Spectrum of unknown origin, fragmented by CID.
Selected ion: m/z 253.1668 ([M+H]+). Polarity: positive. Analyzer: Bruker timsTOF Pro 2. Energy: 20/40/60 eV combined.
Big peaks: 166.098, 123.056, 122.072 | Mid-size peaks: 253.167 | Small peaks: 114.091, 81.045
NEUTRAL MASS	252.1586
NEUTRAL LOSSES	C4H9NO (morpholine) to 166.098
FORMULA	C12H20N4O2
RDBE	5
SMILES	Cc1cc(C(=O)NCCN2CCOCC2)nn1C
